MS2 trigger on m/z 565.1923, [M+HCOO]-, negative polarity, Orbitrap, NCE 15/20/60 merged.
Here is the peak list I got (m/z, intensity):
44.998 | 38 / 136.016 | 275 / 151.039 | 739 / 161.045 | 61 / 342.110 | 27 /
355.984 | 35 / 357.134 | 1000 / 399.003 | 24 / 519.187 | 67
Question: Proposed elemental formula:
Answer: C26H32O11
Question: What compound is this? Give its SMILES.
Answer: COc1cc(C2OCC3C(c4ccc(OC5OC(CO)C(O)C(O)C5O)c(OC)c4)OCC23)ccc1O
Question: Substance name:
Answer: Epipinoresinol-4'-O-|A-D-glucoside
Question: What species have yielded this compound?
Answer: Cistanche tubulosa, Cistanche phelypaea and 14 more
